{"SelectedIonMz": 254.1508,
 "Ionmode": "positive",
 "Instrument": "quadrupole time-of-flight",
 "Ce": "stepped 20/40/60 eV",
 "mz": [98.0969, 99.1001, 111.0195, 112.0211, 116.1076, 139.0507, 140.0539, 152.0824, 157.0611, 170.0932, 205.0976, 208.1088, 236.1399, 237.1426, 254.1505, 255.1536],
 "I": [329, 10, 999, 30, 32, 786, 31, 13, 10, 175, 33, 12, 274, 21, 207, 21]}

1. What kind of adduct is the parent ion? [M+H]+
2. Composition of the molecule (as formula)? C12H19N3O3
3. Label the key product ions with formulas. 236.1399 C12H18N3O2+; 170.0932 C7H12N3O2+; 139.0507 C6H7N2O2+; 111.0195 C4H3N2O2+; 98.0969 C6H12N+
4. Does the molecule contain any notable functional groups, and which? amide; alcohol; pyrazole
5. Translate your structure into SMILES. CCOc1cc(C(=O)N(C)C2CCCC2O)n[nH]1
